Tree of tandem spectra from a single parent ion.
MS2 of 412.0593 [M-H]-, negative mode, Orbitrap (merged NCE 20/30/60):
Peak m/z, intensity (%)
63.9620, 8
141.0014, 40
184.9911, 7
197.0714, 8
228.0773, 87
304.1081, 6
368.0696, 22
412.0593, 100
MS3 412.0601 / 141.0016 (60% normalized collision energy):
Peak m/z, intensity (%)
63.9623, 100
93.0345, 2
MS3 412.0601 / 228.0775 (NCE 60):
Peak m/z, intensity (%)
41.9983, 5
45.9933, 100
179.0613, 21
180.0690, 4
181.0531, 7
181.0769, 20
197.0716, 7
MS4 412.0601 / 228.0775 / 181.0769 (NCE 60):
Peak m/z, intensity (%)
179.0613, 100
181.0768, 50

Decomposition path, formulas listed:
C19H14N3O6S-, minus C13H9N3O4 gives C6H5O2S-
C19H14N3O6S-, minus C7H4O4S gives C12H10N3O2-, minus HNO2 gives C12H9N2-
Question: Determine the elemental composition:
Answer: C19H15N3O6S
Question: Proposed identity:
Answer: Alofanib
Question: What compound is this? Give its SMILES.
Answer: Cc1cc([N+](=O)[O-])c(NS(=O)(=O)c2cccc(C(=O)O)c2)cc1-c1cccnc1
